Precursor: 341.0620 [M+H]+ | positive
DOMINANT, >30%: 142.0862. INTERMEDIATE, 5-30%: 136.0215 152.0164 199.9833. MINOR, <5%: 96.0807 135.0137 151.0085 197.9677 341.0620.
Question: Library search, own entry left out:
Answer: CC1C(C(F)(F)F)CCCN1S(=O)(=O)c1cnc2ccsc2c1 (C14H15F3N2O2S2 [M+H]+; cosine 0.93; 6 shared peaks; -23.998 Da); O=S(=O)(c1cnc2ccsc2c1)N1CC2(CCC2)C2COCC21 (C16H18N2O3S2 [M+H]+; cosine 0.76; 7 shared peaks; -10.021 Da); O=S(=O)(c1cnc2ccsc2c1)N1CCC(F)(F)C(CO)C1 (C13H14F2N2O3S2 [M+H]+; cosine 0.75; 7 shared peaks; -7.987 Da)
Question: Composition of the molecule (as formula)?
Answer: C14H16N2O4S2
Question: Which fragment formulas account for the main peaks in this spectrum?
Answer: 199.9833 C7H6NO2S2+; 142.0862 C7H12NO2+; 136.0215 C7H6NS+
Question: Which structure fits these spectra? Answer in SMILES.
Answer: CCC1C(C(=O)O)CCN1S(=O)(=O)c1cnc2ccsc2c1
Question: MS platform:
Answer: Orbitrap ID-X
Question: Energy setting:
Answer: NCE 30
